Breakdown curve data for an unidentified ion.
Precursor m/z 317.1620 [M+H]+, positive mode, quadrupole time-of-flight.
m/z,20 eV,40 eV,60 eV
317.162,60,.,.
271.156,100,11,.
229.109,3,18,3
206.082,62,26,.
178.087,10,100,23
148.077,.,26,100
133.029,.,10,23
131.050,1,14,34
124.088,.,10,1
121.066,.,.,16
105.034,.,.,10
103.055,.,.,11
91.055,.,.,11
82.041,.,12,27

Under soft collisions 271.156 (C15H19N4O+) leads; under hard collisions 148.077 (C9H10NO+) leads.
FORMULA	C16H20N4O3
SMILES	CC(C)n1ncnc1CN1CCOc2ccccc2C1C(=O)O
